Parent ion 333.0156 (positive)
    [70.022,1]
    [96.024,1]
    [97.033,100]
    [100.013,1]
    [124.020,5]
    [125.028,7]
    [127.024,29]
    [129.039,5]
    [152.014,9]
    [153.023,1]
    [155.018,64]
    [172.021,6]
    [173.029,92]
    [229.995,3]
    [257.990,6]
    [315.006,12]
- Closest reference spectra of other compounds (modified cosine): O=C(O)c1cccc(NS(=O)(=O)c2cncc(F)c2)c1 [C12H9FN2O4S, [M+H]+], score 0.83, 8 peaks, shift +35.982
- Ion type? [M+H]+
- Possible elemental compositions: C12H7F3N2O4S (+1.4 ppm), C11H9ClF4O5 (+2.6 ppm), C12H6Cl2N8 (-2.8 ppm), C14H8N2O6S (-6.0 ppm), C14H6ClFN4O3 (-8.8 ppm); 118 CHNOPSFCl formulas within 10 ppm
- Which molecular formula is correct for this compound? C12H7F3N2O4S
- Give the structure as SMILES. Fc1cc(F)c(C(=O)O)cc1NS(=O)(=O)c1cncc(F)c1
- Which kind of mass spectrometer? Bruker timsTOF Pro 2
- Collision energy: 40 eV
- Collision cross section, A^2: 165.7
